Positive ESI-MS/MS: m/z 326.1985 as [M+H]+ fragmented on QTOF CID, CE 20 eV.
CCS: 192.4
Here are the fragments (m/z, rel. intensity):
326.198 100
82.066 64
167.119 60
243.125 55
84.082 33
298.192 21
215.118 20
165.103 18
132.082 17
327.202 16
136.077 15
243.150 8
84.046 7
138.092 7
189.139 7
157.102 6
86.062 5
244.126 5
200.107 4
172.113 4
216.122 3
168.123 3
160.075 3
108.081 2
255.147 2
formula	C18H23N5O
groups	amide; secondary amine; benzene ring; piperidine
smiles	Cc1c(C(=O)N2CCc3ccccc3C2)nnn1C1CCNCC1
